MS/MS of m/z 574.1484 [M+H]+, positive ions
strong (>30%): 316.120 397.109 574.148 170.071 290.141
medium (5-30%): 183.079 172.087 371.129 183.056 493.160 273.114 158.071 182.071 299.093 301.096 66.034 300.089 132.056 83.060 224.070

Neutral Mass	573.1406
Formula	C25H22F3N7O4S
Fragments	493.160 C25H20F3N6O2+; 299.093 C18H11N4O+; 273.114 C17H13N4+; 182.071 C11H8N3+; 172.087 C10H10N3+; 170.071 C10H8N3+; 132.056 C7H6N3+
Class	Organic nitrogen compounds > Organonitrogen compounds > Amines
Groups	aniline nitrogen, sulfonamide, urea, benzene ring, pyrimidine, trifluoromethyl
Smiles	CN(c1ccc(NC(=O)Nc2ccc(OC(F)(F)F)cc2)cc1)c1ccnc(Nc2cccc(S(N)(=O)=O)c2)n1
Instrument	Orbitrap ID-X
Collision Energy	NCE 20/45/60 merged
